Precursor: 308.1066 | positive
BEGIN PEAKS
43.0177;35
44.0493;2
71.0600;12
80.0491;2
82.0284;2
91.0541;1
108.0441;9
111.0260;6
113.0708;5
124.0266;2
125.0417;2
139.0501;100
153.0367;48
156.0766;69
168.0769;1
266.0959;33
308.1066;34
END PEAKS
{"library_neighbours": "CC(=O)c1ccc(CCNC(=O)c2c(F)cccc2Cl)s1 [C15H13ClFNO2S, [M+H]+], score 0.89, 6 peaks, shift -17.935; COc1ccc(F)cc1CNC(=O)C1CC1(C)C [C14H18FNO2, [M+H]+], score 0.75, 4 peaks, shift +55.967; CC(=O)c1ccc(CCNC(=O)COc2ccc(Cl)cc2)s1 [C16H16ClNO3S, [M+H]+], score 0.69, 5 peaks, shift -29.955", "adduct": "[M+H]+", "neutral_mass": "307.0991", "formula": "C14H17N3O3S", "groups": "amide, ketone, methoxy, thiophene, pyrazole", "smiles": "COc1nn(C)cc1C(=O)NCCc1ccc(C(C)=O)s1", "instrument": "Orbitrap ID-X", "collision_energy": "NCE 15/20/30/60 merged"}
